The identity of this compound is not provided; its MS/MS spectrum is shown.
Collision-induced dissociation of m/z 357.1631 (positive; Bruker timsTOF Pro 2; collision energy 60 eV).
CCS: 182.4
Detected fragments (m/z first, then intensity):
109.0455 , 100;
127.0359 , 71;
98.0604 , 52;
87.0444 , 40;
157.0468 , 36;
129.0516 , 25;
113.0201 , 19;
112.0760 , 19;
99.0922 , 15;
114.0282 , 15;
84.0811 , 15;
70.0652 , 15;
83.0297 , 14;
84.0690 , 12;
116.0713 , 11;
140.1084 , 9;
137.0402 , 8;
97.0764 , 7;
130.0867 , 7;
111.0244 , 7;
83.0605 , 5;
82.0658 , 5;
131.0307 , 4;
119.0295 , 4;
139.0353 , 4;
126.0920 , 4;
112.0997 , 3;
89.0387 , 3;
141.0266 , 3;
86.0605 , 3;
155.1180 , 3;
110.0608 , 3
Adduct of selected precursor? [M+H]+. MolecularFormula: C17H22F2N2O4. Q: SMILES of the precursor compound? Fc1cccc(OC(C)C(=O)N2CCN(CCCC(=O)O)CC2)c1F. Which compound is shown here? 4-{4-[2-(2,3-difluorophenoxy)propanoyl]piperazin-1-yl}butanoic acid.
